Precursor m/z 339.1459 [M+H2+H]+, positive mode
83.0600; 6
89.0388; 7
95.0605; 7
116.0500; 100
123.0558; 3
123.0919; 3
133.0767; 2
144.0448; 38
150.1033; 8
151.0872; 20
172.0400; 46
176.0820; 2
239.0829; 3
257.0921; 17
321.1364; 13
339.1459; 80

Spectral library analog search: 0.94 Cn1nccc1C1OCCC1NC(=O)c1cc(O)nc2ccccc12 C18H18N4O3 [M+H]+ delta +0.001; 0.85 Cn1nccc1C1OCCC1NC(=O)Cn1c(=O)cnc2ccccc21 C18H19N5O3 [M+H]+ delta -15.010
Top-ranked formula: C17H21ClN2O3
Give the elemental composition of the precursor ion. C17H24ClN2O3+
Annotate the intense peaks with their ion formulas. 321.1364 C17H22ClN2O2+, 151.0872 C8H11N2O+, 144.0448 C9H6NO+, 116.0500 C8H6N+, 95.0605 C5H7N2+, 89.0388 C7H5+
Structure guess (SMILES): c1ccc(Cl)c(C(=O)N2CCC(C(=O)N3CCOCC3)CC2)c1
Instrument: Bruker timsTOF Pro 2
Energy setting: stepped 20/40/60 eV
Collision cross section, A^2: 176.3
